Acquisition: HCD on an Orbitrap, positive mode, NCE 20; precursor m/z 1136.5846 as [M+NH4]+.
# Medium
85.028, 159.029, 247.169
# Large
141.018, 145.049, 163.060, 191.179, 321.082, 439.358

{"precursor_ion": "C54H90NO24+", "formula": "C54H86O24", "rdbe": "12", "np_class": "Terpenoids > Triterpenoids", "groups": "carboxylic acid; ester; alcohol; glycoside", "smiles": "CC1(C)CCC2(C(=O)OC3OC(CO)C(O)C(O)C3O)CCC3(C)C(=CCC4C5(C)CCC(OC6OC(C(=O)O)C(OC7OC(CO)C(O)C(O)C7O)C(O)C6OC6OC(CO)C(O)C(O)C6O)C(C)(C)C5CCC43C)C2C1", "reported_from": "Polyscias fruticosa"}
